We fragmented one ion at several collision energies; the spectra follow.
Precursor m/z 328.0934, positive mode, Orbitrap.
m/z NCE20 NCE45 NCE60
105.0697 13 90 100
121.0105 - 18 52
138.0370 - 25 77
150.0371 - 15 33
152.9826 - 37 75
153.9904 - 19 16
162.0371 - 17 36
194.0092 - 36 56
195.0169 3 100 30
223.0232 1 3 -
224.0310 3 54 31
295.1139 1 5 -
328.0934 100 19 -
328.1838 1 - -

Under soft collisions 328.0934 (C17H18N3S2+) leads; under hard collisions 105.0697 (C8H9+) leads.
Adduct	[M+H]+
Formula	C17H17N3S2
Smiles	Cc1nc(C)c(-c2ccc(SCc3ccccc3C)nn2)s1
